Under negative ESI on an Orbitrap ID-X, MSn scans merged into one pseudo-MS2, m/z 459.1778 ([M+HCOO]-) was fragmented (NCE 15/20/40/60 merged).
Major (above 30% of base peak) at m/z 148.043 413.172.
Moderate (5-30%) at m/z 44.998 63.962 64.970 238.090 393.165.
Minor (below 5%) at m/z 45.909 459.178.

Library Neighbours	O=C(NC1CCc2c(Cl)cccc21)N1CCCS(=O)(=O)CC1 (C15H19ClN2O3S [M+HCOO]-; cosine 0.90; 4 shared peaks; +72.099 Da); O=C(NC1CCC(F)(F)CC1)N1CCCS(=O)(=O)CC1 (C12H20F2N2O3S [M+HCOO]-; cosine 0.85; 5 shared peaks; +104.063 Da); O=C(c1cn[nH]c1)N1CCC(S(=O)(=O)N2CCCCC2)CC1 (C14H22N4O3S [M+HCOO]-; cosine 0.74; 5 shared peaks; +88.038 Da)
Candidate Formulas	C17H29F3N2O4S (-1.0 ppm), C20H28F2N2O3S (+1.8 ppm), C19H31Cl2F3N2 (-4.9 ppm); 66 CHNOPSFCl formulas within 5 ppm
Formula	C20H28F2N2O3S
Precursor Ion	C21H29F2N2O5S-
Smiles	Cc1ccc(S(=O)(=O)N2CCCCC2)cc1C(=O)NCC1CCC(F)(F)CC1
